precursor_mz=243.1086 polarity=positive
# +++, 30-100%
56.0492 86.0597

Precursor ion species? [M]+. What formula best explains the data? C9H15N4O4+. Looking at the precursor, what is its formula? C9H15N4O4+. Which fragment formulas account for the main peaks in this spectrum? 86.0597 C4H8NO+, 56.0492 C3H6N+. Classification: Organoheterocyclic compounds > Oxazinanes > Morpholines. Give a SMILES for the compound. CCOC(=O)Nc1c[n+](N2CCOCC2)no1. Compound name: molsidomine. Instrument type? Orbitrap ID-X. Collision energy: NCE 15.
